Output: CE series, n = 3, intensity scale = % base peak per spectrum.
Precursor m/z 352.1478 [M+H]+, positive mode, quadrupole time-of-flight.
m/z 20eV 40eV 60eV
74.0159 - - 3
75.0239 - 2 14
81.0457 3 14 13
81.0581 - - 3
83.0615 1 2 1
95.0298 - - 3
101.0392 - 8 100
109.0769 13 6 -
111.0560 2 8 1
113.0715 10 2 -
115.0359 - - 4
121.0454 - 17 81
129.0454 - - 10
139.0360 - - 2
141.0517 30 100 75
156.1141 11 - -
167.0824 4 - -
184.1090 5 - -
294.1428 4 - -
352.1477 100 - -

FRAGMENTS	156.1141 C7H14N3O+, 141.0517 C8H7F2+, 113.0715 C5H9N2O+
FORMULA	C17H19F2N3O3
SMILES	CCc1noc(COC2CN(C(=O)C(C)c3c(F)cccc3F)C2)n1
